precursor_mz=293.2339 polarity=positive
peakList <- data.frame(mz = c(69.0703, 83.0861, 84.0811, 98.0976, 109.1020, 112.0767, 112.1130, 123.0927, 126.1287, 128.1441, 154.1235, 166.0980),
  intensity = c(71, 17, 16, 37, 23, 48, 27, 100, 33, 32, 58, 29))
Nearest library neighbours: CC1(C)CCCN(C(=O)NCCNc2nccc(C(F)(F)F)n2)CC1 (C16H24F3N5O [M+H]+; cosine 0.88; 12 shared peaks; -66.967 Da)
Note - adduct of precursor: [M+H]+
What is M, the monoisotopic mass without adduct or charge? 292.2263
Formula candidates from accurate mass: C16H28N4O (+1.1 ppm), C13H29FN4O2 (-2.8 ppm), C15H33ClN2O (-5.2 ppm), C15H32O5 (+5.6 ppm), C9H25FN10 (+6.3 ppm); 6 CHNOPSFCl formulas within 10 ppm
Which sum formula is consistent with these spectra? C16H28N4O
Structure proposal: Cc1c(CCNC(=O)N2CCC(C)CC(C)C2)cnn1C
Instrument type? Bruker timsTOF Pro 2
Which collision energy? 40 eV
CCS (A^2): 172.6
